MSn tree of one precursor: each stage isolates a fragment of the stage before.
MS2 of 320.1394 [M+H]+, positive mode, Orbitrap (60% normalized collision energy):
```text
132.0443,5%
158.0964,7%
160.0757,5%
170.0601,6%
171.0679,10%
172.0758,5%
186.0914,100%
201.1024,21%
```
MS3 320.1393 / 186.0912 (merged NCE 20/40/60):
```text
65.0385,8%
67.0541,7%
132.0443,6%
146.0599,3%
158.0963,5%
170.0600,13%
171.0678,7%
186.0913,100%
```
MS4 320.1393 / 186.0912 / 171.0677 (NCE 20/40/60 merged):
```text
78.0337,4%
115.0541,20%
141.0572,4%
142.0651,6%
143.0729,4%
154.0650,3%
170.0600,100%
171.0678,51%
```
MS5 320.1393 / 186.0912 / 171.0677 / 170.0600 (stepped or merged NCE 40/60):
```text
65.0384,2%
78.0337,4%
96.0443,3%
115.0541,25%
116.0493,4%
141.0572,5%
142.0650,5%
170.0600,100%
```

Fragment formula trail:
C19H18N3O2+, minus C7H6N2O gives C12H12NO+, minus CH3 gives C11H9NO+, minus H gives C11H8NO+
Which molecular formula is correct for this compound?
C19H17N3O2
Compound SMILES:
c1ccc2oc(C3CCCN(c4nc5ccccc5o4)C3)nc2c1
Known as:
2-[1-(1,3-Benzoxazol-2-yl)piperidin-3-yl]-1,3-benzoxazole
